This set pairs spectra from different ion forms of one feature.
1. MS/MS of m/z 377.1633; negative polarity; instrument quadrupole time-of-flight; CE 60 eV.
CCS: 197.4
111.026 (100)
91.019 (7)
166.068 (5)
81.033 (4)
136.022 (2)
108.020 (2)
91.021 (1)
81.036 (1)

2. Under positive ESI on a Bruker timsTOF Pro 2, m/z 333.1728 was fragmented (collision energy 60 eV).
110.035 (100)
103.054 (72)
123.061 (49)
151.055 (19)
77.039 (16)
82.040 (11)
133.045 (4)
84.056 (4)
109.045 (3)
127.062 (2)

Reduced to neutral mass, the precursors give 332.1651 from 377.1633 as [M+HCOO]-; 332.1655 from 333.1728 as [M+H]+.
Q: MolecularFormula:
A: C17H21FN4O2
Q: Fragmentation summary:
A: from the [M+H]+ precursor, 151.055 C9H8FO+; 123.061 C8H8F+; 110.035 C4H4N3O+; 103.054 C8H7+; 77.039 C6H5+
Q: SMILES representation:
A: CC(C)(C)n1cc(NC(=O)NC2CCOc3ccc(F)cc32)cn1
